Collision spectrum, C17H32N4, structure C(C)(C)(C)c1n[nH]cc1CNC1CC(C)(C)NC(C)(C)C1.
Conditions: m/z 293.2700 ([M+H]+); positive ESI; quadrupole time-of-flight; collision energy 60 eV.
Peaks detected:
mz,intensity
80.0504,4
83.0612,7
95.0610,25
107.0614,4
109.0765,4
121.0765,19
122.0843,100
137.1077,15
Ion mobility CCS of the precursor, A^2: 178.2
